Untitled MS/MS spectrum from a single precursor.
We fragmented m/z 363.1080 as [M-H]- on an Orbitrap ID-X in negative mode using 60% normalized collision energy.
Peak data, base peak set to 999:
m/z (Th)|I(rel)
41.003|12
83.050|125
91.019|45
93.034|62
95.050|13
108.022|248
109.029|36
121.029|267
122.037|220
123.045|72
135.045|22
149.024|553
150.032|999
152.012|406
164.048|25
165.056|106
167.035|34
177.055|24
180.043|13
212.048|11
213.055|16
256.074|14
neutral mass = 364.1158
precursor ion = C18H19O8-
fragments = 165.056 C9H9O3-; 152.012 C7H4O4-; 150.032 C8H6O3-; 149.024 C8H5O3-; 123.045 C7H7O2-; 122.037 C7H6O2-; 121.029 C7H5O2-; 108.022 C6H4O2-
formula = C18H20O8
rdbe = 9
class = Benzenoids > Benzene and substituted derivatives > Diphenylethers
groups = carboxylic acid, alcohol, methoxy, benzene ring
smiles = COc1cc(C(=O)O)ccc1Oc1ccc(C(O)C(O)CO)cc1OC
